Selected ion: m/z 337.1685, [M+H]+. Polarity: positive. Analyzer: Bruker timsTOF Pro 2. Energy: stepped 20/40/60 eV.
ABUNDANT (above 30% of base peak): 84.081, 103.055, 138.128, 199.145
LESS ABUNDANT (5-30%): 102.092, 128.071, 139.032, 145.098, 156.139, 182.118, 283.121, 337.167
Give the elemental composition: C18H25ClN2O2. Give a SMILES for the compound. CC(NC(=O)N1CCC(OCC2CC2)CC1)c1cccc(Cl)c1.
